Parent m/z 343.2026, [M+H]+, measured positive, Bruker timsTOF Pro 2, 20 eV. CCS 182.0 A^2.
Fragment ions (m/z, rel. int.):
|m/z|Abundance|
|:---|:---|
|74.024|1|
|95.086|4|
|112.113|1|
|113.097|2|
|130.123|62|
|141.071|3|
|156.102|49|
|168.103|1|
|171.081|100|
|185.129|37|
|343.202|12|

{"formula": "C20H26N2O3", "smiles": "COc1ccc2ccccc2c1CNC(=O)NCC1CCCC(C)O1"}
